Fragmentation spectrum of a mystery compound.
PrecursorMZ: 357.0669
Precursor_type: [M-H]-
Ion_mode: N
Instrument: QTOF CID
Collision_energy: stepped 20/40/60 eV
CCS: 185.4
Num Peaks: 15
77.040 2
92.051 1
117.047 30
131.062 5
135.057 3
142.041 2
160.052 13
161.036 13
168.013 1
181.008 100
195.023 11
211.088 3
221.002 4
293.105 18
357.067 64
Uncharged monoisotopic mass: 358.0736. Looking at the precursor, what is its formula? C16H13N4O4S-. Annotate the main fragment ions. 293.105 C16H13N4O2-; 181.008 C7H5N2O2S-; 117.047 C7H5N2-. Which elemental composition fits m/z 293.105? C16H13N4O2-. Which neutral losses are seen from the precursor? O2S (sulfur dioxide) to 293.105. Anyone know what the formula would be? C16H14N4O4S. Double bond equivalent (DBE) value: 12. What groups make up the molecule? amide; sulfonamide; benzene ring. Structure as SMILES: NC(=O)c1ccc(NC(=O)CN2C=Nc3ccccc3S2(=O)=O)cc1.
